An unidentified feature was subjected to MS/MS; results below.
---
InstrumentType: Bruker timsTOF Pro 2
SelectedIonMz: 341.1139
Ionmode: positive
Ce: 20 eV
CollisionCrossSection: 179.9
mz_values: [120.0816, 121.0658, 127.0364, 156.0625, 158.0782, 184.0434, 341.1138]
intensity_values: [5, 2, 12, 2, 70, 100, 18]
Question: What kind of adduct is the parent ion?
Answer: [M+H]+
Question: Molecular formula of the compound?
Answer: C16H18F2N2O2S
Question: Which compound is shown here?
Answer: 4-(1-{[(2,5-difluorophenyl)methyl](methyl)amino}ethyl)benzene-1-sulfonamide
Question: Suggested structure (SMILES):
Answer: CC(c1ccc(S(N)(=O)=O)cc1)N(C)Cc1cc(F)ccc1F
